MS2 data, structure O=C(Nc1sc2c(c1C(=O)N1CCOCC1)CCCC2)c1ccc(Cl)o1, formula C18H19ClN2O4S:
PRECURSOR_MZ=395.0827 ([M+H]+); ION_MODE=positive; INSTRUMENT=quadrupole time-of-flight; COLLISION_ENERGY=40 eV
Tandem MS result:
- dominant (above 30% of base peak): 88.076; 128.975; 245.051; 308.015
- intermediate (5-30%): 217.020; 252.025; 273.045
CCS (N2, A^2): 192.0
